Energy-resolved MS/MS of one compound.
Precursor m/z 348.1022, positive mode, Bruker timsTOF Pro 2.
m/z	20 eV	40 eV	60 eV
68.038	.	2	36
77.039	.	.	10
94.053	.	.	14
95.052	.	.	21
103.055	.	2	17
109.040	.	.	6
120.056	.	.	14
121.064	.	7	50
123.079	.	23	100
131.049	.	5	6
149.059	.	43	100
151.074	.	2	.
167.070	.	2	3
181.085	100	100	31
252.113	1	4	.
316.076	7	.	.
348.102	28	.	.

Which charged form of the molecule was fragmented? [M+H]+
Peak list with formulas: 120.056 C6H6N3+, 103.055 C8H7+, 94.053 C5H6N2+
What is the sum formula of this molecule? C16H17N3O4S
Report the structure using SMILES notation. c1cc(S(=O)(=O)Nc2nc3n(c2C(=O)OC)CCC3)ccc1C=C
What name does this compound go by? methyl 2-(4-ethenylbenzenesulfonamido)-5H,6H,7H-pyrrolo[1,2-a]imidazole-3-carboxylate
